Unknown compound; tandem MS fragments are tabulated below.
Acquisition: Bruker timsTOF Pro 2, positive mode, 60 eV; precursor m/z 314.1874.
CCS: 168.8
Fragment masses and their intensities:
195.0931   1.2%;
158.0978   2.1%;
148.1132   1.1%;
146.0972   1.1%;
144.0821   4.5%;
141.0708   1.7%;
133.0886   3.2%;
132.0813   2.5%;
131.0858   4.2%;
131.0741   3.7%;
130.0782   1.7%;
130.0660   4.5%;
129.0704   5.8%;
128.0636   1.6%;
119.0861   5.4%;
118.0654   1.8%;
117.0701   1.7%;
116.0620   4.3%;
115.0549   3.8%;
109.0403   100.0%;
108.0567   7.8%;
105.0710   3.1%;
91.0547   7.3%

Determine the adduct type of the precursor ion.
[M+H]+
Neutral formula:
C18H23N3O2
Structural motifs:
amide; benzene ring; morpholine; pyrazole
Can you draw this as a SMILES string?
Cc1ccc(C)c(C2CN(C(=O)c3cc(C)n[nH]3)C(C)CO2)c1
Structure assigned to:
2-(2,5-dimethylphenyl)-5-methyl-4-(3-methyl-1H-pyrazole-5-carbonyl)morpholine
